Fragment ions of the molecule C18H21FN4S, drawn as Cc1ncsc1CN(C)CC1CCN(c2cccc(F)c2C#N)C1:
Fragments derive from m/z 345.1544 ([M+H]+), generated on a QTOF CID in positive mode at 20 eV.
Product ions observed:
strong (>30%): 112.023 345.155
medium (5-30%): 189.083 232.125 234.141
